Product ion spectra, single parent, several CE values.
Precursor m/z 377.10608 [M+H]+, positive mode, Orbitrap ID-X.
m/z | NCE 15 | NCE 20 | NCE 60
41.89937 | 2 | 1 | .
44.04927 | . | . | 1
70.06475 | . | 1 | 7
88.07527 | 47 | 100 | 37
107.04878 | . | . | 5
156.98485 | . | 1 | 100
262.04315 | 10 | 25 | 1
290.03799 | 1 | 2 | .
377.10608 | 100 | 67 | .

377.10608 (C19H19ClFN2O3+) is most intense at low collision energy but is overtaken by 156.98485 (C7H3ClFO+) at high collision energy.
Formula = C19H18ClFN2O3
Smiles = O=C(Nc1ccc(CC(=O)N2CCOCC2)cc1)c1ccc(F)cc1Cl
